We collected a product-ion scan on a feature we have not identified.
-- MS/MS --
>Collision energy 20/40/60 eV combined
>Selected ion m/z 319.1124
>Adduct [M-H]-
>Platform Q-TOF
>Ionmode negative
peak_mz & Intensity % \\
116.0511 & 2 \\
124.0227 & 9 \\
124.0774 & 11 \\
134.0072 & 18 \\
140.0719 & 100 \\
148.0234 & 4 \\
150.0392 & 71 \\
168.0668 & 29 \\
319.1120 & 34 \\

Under [M-H]-, neutral M equals 319.1124 + 1.0073 = 320.1197 Da.
55 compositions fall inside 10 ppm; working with C16H20N2O3S (+0.7 ppm; RDBE 8).
Breaking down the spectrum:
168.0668 C8H10NO3-, loss of C8H9NS
150.0392 C8H8NS-, loss of C8H11NO3
148.0234 C8H6NS-, loss of C8H13NO3
140.0719 C7H10NO2-, loss of C9H9NOS
134.0072 C7H4NS-, loss of C9H15NO3
124.0774 C7H10NO-, loss of C9H9NO2S
124.0227 C6H6NS-, loss of C10H13NO3
Candidate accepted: O=C(O)C1CCCN(CC(=O)N2CCSc3ccccc32)C1, C16H20N2O3S.
